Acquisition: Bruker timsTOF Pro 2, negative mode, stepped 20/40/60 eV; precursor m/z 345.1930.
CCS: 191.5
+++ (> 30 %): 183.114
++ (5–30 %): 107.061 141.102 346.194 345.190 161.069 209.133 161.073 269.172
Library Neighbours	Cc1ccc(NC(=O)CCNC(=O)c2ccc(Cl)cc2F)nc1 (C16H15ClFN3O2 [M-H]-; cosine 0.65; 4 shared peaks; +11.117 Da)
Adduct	[M-H]-
Neutral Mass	346.2005
Candidate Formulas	C18H26N4O3 (-0.6 ppm), C16H23FN8 (-7.8 ppm), C19H24F2N4 (+9.7 ppm); 27 CHNOPSFCl formulas within 10 ppm
Formula	C18H26N4O3
Smiles	CC(=O)NC(C(=O)NCCC(=O)Nc1cccc(C)n1)C1CCCC1
Name	3-(2-cyclopentyl-2-acetamidoacetamido)-N-(6-methylpyridin-2-yl)propanamide
